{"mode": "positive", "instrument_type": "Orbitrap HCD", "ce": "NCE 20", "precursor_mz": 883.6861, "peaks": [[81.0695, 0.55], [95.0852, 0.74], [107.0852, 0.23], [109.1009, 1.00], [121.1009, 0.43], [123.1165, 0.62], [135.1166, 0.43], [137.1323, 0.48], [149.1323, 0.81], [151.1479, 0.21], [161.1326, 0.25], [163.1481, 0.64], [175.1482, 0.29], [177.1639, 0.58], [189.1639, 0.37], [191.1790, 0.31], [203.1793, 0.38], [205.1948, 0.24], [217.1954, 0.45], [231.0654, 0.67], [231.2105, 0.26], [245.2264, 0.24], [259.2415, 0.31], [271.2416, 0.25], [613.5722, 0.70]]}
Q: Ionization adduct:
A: [M+H]+
Q: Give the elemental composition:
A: C51H94O11
Q: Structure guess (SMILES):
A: CC(C)=CCCC(C)(O)CCCC(C)(O)CCCC(C)(O)CCCC(C)(O)CCCC(C)(O)CCCC(C)=CCCC(C)=CCCC(C)=CCOC1OC(CO)C(O)C(O)C1O
